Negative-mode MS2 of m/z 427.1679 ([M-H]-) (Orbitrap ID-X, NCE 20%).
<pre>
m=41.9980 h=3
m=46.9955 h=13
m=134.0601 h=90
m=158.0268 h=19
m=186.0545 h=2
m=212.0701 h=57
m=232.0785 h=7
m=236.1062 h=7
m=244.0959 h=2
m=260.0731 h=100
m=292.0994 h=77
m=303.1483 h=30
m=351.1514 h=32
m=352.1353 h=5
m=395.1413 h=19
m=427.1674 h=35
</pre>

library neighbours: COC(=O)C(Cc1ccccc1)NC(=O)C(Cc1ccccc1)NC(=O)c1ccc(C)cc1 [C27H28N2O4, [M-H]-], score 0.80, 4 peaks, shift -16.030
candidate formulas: C10H24F4N8O6 (-0.7 ppm), C24H26F2N2OS (+4.2 ppm), C23H28N2O4S (-4.2 ppm); 82 CHNOPSFCl formulas within 5 ppm
formula: C23H28N2O4S
smiles: COC(=O)C(CCSC)NC(=O)C(Cc1ccccc1)NC(=O)c1ccc(C)cc1
